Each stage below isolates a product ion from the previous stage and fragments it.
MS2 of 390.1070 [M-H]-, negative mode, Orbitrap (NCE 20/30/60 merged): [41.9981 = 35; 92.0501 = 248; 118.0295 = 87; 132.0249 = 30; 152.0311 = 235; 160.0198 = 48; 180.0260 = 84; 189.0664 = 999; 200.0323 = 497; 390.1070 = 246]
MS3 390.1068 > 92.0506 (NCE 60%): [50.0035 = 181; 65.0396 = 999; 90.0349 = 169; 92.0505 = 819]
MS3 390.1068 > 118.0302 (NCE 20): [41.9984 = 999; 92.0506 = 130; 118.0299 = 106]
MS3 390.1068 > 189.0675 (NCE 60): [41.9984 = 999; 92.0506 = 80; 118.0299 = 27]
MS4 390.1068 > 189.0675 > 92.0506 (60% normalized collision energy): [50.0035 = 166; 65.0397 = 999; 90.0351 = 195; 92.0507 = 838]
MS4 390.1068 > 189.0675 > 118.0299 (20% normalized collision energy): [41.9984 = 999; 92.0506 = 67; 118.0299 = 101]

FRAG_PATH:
C19H15F3N3O3- -(C13H9F3N2O3)-> C6H6N-
C19H15F3N3O3- -(C12H11F3N2O2)-> C7H4NO-
C19H15F3N3O3- -(C9H6F3NO)-> C10H9N2O2- -(C4H3NO2)-> C6H6N-
C19H15F3N3O3- -(C9H6F3NO)-> C10H9N2O2- -(C3H5NO)-> C7H4NO-
{"formula": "C19H16F3N3O3", "smiles": "CCNC(=O)c1ccc(NC(=O)c2cc3c(C(F)(F)F)cc(C)nc3o2)cc1"}
